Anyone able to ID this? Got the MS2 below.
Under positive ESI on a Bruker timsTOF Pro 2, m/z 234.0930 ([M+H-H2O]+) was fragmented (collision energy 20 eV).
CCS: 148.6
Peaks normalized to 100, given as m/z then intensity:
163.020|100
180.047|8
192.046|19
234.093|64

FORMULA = C13H14FNO3
NAME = 7-fluoro-N-(3-hydroxy-2-methylpropyl)-1-benzofuran-2-carboxamide
SMILES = CC(CO)CNC(=O)c1cc2cccc(F)c2o1
